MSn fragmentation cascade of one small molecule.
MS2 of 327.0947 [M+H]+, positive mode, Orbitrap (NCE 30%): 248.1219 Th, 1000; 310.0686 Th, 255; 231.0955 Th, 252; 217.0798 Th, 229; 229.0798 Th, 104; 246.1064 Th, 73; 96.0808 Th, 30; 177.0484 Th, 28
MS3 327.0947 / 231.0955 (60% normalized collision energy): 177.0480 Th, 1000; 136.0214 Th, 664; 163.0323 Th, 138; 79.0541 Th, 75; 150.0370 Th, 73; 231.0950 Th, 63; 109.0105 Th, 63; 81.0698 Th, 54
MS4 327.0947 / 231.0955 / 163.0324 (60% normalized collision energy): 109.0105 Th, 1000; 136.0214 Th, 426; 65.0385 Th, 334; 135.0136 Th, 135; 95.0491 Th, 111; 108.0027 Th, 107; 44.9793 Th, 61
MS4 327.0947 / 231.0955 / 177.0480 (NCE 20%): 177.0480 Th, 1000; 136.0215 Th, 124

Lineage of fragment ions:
C13H19N4O2S2+, minus H4N2O2S gives C13H15N2S+, minus C5H8 gives C8H7N2S+
C13H19N4O2S2+, minus H4N2O2S gives C13H15N2S+, minus C4H6 gives C9H9N2S+
- Elemental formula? C13H18N4O2S2
- Propose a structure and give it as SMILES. NS(=O)(=O)NCC1CCCN(c2nc3ccccc3s2)C1
